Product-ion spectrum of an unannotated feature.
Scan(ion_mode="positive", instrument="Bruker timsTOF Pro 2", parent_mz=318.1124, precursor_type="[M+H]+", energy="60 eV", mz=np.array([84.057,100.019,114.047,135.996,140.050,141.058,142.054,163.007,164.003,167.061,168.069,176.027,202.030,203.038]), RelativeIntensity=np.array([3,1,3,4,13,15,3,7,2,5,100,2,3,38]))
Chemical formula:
C15H16ClN5O
Chemical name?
2-chloro-4-[(2S,4R)-4-methoxy-2-(4-methyl-4H-1,2,4-triazol-3-yl)pyrrolidin-1-yl]benzonitrile
Structural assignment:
COC1CC(c2nncn2C)N(c2ccc(C#N)c(Cl)c2)C1
